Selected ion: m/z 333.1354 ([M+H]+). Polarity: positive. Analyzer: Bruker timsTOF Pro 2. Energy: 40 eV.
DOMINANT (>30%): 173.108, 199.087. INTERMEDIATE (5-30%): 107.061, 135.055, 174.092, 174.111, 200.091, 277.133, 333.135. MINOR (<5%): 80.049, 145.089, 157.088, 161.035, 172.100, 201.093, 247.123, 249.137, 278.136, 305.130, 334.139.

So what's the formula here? C19H16N4O2. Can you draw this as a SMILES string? Cc1cc(C)c2cc(NC(=O)c3cc(-c4ccco4)[nH]n3)ccc2n1.
